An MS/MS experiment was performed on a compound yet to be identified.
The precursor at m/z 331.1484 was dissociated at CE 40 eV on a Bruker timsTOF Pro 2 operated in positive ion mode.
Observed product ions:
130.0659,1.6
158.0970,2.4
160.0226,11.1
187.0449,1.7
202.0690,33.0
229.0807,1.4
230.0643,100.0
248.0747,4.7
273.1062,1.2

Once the [M+H]+ adduct is accounted for, M = 331.1484 - 1.0073 = 330.1411 Da.
Mass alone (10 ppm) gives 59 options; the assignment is C18H22N2O2S, error +2.8 ppm, RDBE 9.
Main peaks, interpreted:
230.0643 C13H12NOS+, loss of C5H11NO
202.0690 C12H12NS+, loss of C6H11NO2
160.0226 C9H6NS+, loss of C9H17NO2
The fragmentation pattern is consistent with CC1CN(C(=O)c2csc(-c3ccc(C(C)C)cc3)n2)CCO1, formula C18H22N2O2S.
